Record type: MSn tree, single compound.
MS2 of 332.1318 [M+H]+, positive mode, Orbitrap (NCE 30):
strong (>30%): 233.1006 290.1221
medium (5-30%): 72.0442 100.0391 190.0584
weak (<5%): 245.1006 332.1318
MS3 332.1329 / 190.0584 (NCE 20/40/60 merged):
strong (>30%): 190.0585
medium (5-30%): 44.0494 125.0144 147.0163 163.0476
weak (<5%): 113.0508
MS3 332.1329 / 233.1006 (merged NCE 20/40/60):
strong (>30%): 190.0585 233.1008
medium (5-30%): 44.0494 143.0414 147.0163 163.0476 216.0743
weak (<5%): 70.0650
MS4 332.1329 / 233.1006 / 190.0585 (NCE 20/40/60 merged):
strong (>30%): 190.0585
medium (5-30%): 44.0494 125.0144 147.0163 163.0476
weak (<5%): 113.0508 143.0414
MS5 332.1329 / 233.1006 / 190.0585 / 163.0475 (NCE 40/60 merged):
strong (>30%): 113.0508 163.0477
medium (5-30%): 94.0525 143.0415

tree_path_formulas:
C13H17F3N5O2+, minus C6H10N2O2 gives C7H7F3N3+
C13H17F3N5O2+, minus C4H5NO2 gives C9H12F3N4+, minus C2H5N gives C7H7F3N3+, minus CHN gives C6H6F3N2+
{"formula": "C13H16F3N5O2", "smiles": "CC(=O)NCC(=O)N1CCN(c2cc(C(F)(F)F)ncn2)CC1"}
